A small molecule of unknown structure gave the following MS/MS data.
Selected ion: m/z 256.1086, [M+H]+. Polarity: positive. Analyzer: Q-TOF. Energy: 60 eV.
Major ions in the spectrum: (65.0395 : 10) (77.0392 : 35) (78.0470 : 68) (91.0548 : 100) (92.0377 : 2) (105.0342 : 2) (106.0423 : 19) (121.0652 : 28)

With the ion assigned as [M+H]+, the free molecule has mass 256.1086 - 1.0073 = 255.1013.
Taking C14H13N3O2 from the 16 candidates at 10 ppm (+2.1 ppm error, RDBE 10).
Given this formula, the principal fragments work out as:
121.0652 C8H9O+, loss of C6H5N3O
91.0548 C7H7+, loss of C7H7N3O2; benzyl/tropylium
78.0470 C6H6+, loss of C8H8N3O2
77.0392 C6H5+, loss of C8H9N3O2; phenyl
65.0395 C5H5+, loss of C9H9N3O2
Substructure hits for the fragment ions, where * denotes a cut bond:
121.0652 *Cc1cccc(OC)c1
91.0548 *Cc1cccc(*)c1
78.0470 *c1cccc(*)c1
77.0392 *c1cccc(*)c1
Solution: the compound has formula C14H13N3O2 and SMILES COc1cccc(Cn2nc3ccccn3c2=O)c1.
